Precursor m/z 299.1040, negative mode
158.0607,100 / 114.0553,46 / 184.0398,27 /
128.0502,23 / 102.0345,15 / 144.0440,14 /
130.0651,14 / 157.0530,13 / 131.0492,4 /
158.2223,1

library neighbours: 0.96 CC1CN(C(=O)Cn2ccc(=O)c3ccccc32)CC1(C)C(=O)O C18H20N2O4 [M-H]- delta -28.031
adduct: [M-H]-
neutral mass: 300.1110
formula: C16H16N2O4
precursor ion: C16H15N2O4-
fragments: 184.0398 C11H6NO2-; 158.0607 C10H8NO-; 157.0530 C10H7NO-; 144.0440 C9H6NO-; 130.0651 C9H8N-; 128.0502 C9H6N-; 114.0553 C5H8NO2-
groups: carboxylic acid, amide, benzene ring, pyridine, pyrrolidine
smiles: O=C(O)C1CCN(C(=O)Cn2ccc(=O)c3ccccc32)C1
name: 1-[2-(4-oxo-1,4-dihydroquinolin-1-yl)acetyl]pyrrolidine-3-carboxylic acid
instrument: Bruker timsTOF Pro 2
collision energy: 40 eV
ccs: 180.0
